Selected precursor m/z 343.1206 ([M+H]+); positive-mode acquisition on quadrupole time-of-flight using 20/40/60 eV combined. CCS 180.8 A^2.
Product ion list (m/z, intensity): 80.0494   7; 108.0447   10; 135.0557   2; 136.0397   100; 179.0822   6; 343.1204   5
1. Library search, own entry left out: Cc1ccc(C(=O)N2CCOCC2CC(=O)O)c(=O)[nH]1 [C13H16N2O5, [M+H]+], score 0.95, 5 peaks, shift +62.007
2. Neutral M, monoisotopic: 342.1128
3. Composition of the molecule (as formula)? C17H15FN4O3
4. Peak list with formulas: 136.0397 C7H6NO2+, 108.0447 C6H6NO+, 80.0494 C5H6N+
5. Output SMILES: Cc1ccc(C(=O)NC(C)c2nc(-c3cccc(F)c3)no2)c(=O)[nH]1
